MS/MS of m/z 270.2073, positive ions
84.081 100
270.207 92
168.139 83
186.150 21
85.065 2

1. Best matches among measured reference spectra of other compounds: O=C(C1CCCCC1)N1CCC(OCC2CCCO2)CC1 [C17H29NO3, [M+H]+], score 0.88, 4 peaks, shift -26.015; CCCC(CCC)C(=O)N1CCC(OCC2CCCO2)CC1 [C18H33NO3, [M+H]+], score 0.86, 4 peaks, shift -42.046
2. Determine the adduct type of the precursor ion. [M+H]+
3. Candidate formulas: C15H27NO3 (+3.5 ppm), C13H24FN5 (-5.8 ppm), C8H24FN7O2 (+9.2 ppm)
4. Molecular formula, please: C15H27NO3
5. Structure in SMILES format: CC(C)CC(=O)N1CCC(OCC2CCCO2)CC1
6. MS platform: Bruker timsTOF Pro 2
7. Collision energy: 20 eV
8. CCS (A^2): 161.8
